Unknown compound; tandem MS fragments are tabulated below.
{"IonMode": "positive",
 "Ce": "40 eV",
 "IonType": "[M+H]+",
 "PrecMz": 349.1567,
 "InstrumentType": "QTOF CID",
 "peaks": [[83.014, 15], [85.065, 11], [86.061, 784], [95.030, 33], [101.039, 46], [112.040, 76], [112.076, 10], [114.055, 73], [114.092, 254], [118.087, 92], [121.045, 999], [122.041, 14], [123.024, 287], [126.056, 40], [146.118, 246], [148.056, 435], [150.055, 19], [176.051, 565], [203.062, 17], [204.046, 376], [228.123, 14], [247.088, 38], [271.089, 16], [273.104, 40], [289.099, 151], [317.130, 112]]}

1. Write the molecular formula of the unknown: C18H21FN2O4
2. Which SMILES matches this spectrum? c1cc(-c2nc(CC(=O)N3CCOCC3CCOC)co2)ccc1F
3. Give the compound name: 2-[2-(4-fluorophenyl)-1,3-oxazol-4-yl]-1-[3-(2-methoxyethyl)morpholin-4-yl]ethan-1-one
